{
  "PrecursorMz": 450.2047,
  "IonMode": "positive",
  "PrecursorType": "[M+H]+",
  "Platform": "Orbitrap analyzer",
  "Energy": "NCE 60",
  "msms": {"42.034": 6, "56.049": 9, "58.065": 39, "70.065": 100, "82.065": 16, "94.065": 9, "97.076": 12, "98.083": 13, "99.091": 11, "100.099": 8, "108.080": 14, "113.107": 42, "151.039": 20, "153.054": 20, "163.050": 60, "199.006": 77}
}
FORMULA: C22H31N3O5S
SMILES: CN1CCN(CC#CCOC2CCN(S(=O)(=O)c3ccc4c(c3)OCCO4)CC2)CC1
